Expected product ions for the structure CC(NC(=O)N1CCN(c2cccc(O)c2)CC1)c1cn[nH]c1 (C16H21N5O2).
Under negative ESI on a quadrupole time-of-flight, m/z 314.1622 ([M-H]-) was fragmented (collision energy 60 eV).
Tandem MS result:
66.034	5
83.025	4
92.026	5
93.045	100
106.042	4
108.045	11
118.030	3
118.065	5
119.039	3
120.046	57
122.061	18
122.066	3
132.046	20
134.057	3
134.062	10
146.069	2
148.080	3
177.104	76
